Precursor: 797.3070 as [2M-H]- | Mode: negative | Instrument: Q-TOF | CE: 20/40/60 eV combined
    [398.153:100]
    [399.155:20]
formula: C24H21N3O3
groups: amide, methoxy, benzene ring, indole
name: 4-[2-(1H-indol-3-yl)acetamido]-N-(2-methoxyphenyl)benzamide
smiles: COc1ccccc1NC(=O)c1ccc(NC(=O)Cc2c[nH]c3ccccc23)cc1
